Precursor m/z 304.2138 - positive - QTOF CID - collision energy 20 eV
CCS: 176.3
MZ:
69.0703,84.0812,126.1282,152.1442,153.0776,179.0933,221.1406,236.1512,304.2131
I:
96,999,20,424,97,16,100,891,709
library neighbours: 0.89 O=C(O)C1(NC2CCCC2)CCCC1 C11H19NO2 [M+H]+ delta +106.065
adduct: [M+H]+
neutral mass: 303.2059
candidate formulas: C13H26FN5O2 (-1.7 ppm), C16H25N5O (+2.0 ppm), C14H30N3O2P (-3.4 ppm), C15H30ClN3O (-4.0 ppm); 8 CHNOPSFCl formulas within 10 ppm
formula: C16H25N5O
diagnostic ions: 84.0812 = tetrahydropyridinium (piperidine type)
smiles: CC(C1CC1)N(C(=O)c1ncn(C2CCCNC2)n1)C1CC1
